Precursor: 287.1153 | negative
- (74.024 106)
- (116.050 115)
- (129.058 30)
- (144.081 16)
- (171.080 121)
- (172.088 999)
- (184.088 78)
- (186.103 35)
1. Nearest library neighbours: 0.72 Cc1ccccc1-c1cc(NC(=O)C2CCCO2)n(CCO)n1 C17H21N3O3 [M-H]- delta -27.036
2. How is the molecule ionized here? [M-H]-
3. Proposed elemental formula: C14H16N4O3
4. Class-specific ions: 74.024 = glycinate
5. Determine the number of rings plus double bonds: 9
6. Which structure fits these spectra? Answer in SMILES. Cc1nc(-c2ccccc2C)n(CC(=O)NCC(=O)O)n1
7. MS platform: Bruker timsTOF Pro 2
8. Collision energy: 40 eV
9. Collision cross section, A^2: 181.9
